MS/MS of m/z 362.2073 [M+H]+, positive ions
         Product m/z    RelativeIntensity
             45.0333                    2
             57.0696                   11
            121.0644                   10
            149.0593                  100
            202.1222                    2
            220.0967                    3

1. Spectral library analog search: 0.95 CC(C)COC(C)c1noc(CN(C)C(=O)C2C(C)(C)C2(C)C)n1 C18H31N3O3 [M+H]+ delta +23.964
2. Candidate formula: C19H27N3O4
3. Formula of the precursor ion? C19H28N3O4+
4. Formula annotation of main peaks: 149.0593 C9H9O2+; 121.0644 C8H9O+; 57.0696 C4H9+
5. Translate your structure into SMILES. CCOc1ccccc1C(=O)N(C)Cc1nc(C(C)OCC(C)C)no1
6. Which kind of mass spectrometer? Orbitrap ID-X
7. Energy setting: 20% (normalized)
